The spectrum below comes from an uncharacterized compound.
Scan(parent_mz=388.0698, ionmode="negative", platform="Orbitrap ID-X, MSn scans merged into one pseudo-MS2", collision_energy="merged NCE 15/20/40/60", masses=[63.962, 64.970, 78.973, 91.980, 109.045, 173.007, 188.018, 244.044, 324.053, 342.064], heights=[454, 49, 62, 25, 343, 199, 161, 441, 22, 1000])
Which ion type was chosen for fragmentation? [M+HCOO]-. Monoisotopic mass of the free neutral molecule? 343.0712. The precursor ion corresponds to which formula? C16H19FNO5S2-. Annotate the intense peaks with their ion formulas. 342.064 C15H17FNO3S2-; 244.044 C10H11FNO3S-; 188.018 C7H7FNO2S-; 173.007 C7H6FO2S-; 109.045 C7H6F-; 78.973 HNO2S-; 64.970 HO2S-; 63.962 O2S-. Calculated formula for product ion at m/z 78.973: HNO2S-. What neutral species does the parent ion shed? CH2O2 (formic acid from the adduct) to 342.064. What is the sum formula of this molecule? C15H18FNO3S2. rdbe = 7. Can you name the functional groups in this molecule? alcohol; sulfonamide; benzene ring; thiophene; aryl fluoride. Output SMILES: CC(O)(CNS(=O)(=O)Cc1cccc(F)c1)Cc1ccsc1. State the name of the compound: 1-(3-fluorophenyl)-N-{2-hydroxy-2-[(thiophen-3-yl)methyl]propyl}methanesulfonamide.
